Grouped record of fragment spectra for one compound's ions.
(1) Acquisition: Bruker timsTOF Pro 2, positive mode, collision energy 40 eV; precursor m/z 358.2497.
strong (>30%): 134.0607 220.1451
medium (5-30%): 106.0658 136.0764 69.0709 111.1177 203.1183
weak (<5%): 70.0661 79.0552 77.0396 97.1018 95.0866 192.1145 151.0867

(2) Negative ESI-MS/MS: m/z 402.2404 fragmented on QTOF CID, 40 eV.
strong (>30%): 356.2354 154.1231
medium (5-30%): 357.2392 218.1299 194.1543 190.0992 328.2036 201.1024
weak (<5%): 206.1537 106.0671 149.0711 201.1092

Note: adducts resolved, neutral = 357.2424 from 358.2497 as [M+H]+; 357.2422 from 402.2404 as [M+HCOO]-.
Predicted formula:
C21H31N3O2
What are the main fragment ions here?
from the [M+H]+ precursor, 220.1451 C12H18N3O+; 136.0764 C8H10NO+; 134.0607 C8H8NO+; 106.0658 C7H8N+; 69.0709 C5H9+
Structure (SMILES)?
CCc1cncc(C(=O)N2CCC(NC(=O)CC3CCCC(C)C3)C2)c1
